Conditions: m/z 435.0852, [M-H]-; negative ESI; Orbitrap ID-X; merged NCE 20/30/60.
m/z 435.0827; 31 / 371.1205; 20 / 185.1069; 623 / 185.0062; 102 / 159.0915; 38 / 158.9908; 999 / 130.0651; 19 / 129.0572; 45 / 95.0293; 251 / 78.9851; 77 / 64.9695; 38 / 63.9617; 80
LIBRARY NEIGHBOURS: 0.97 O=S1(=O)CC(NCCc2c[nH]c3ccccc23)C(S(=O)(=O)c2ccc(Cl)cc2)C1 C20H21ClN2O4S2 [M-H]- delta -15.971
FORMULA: C20H21FN2O4S2
PRECURSOR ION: C20H20FN2O4S2-
GROUPS: sulfone, secondary amine, benzene ring, indole, aryl fluoride
SMILES: O=S1(=O)CC(NCCc2c[nH]c3ccccc23)C(S(=O)(=O)c2ccc(F)cc2)C1
